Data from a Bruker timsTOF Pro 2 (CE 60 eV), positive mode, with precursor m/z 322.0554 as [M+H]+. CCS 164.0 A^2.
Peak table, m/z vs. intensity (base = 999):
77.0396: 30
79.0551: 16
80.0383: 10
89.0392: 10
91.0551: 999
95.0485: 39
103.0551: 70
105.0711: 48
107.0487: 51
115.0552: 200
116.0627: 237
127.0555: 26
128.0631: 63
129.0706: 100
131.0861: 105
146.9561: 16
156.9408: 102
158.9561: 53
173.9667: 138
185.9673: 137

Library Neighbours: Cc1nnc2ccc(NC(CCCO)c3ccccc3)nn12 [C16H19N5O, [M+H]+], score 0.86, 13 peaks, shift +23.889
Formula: C14H16BrN3O
Precursor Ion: C14H17BrN3O+
Fragments: 185.9673 C5H5BrN3+, 173.9667 C4H5BrN3+, 116.0627 C9H8+, 115.0552 C9H7+, 91.0551 C7H7+
Smiles: OCCC(CNc1ncc(Br)cn1)c1ccccc1
